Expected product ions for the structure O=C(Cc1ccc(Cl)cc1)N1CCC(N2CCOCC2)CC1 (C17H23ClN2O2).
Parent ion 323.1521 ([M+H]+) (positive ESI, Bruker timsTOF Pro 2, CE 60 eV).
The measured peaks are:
mass/charge Intensity annotation
84.0811 0.33 C5H10N+
88.0761 0.04 C4H10NO+
89.0388 0.10 C7H5+
98.9998 0.04
125.0155 1.00 C7H6Cl+
CCS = 167.8
